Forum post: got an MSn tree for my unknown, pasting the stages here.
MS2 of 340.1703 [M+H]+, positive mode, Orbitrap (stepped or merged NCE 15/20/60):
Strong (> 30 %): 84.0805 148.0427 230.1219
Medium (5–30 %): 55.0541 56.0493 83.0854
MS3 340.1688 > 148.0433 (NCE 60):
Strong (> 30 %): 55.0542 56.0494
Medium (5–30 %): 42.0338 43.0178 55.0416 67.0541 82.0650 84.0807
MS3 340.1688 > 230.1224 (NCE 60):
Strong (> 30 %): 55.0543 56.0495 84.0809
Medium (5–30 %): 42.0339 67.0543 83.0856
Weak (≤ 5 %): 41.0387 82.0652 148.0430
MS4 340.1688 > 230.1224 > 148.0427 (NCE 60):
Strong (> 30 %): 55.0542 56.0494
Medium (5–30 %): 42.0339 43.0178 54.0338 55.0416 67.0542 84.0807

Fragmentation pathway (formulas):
C16H26N3O3S+ -(C11H16N2O)-> C5H10NO2S+
C16H26N3O3S+ -(C5H6N2O)-> C11H20NO2S+ -(C6H10)-> C5H10NO2S+
Provide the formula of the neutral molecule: C16H25N3O3S. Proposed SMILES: Cc1ccc(OC2CCCN(S(=O)(=O)C3CCCCC3)C2)nn1.
